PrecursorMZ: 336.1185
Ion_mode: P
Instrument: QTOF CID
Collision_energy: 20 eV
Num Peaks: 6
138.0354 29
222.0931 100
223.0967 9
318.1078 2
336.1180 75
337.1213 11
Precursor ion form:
[M+H]+
Neutral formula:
C16H18FN3O2S
Fragmentation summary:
222.0931 C12H13FNO2+; 138.0354 C7H5FNO+
Functional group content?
amide, benzene ring, thiazole, aryl fluoride
Q: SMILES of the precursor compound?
Cc1csc(NC(=O)c2ccc(NC(=O)CC(C)C)c(F)c2)n1
Substance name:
3-fluoro-N-(4-methyl-1,3-thiazol-2-yl)-4-(3-methylbutanamido)benzamide
